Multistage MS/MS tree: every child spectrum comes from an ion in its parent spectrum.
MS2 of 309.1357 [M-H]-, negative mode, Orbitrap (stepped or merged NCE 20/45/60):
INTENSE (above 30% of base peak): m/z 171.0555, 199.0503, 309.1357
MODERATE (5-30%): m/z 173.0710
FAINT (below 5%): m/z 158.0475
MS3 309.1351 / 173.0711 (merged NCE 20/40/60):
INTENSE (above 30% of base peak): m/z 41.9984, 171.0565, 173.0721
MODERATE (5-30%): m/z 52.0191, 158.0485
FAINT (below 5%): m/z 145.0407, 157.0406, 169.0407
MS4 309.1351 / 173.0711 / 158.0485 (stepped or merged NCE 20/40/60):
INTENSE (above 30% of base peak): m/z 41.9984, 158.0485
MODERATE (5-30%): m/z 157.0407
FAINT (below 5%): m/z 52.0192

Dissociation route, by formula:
C17H17N4O2-, minus C7H8N2O gives C10H9N2O-, minus CH3 gives C9H6N2O-
Q: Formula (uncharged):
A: C17H18N4O2
Q: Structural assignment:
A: Cn1cccc1CNC(=O)CCc1nc(=O)c2ccccc2[nH]1
